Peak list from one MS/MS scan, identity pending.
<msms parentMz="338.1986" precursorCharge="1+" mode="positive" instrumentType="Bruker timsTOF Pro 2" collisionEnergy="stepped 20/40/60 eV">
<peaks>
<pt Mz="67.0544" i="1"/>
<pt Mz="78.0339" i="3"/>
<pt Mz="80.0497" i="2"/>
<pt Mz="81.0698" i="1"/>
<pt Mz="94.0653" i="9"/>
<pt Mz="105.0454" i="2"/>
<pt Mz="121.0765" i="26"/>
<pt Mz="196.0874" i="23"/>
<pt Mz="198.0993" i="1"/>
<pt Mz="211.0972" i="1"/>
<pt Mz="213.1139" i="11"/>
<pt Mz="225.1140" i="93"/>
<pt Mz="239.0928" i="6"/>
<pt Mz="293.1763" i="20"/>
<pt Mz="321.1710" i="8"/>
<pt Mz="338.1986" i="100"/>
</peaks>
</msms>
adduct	[M+H]+
formula	C19H23N5O
smiles	NC(=O)C1(CNc2nc(-c3ccccn3)nc3c2CCC3)CCCC1
